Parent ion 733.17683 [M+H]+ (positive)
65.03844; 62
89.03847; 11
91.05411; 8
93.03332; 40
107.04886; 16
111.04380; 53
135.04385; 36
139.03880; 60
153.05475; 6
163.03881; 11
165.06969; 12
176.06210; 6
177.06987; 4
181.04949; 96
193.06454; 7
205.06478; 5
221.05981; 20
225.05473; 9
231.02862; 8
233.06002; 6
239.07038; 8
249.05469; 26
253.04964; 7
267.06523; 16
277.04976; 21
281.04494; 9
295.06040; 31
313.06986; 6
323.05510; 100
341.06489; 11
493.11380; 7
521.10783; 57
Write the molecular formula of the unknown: C37H32O16
Ion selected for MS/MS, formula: C37H33O16+
Which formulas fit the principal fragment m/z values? 521.10783 C27H21O11+; 323.05510 C18H11O6+; 181.04949 C9H9O4+; 139.03880 C7H7O3+; 135.04385 C8H7O2+; 111.04380 C6H7O2+; 93.03332 C6H5O+; 65.03844 C5H5+
Precursor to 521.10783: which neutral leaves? C10H12O5
Which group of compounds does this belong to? Phenylpropanoids and polyketides > 2-arylbenzofuran flavonoids
Annotated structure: O(C)C(=O)C(Cc1ccc(O)c(O)c1)OC(=O)C1c2c(C=CC(=O)OC(Cc3ccc(O)c(O)c3)C(=O)O)ccc(O)c2OC1c1ccc(O)c(O)c1
What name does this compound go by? 9''-Methyl salvianolate B
Instrument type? Orbitrap ID-X, MSn scans merged into one pseudo-MS2
Collision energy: merged NCE 15/20/40/60
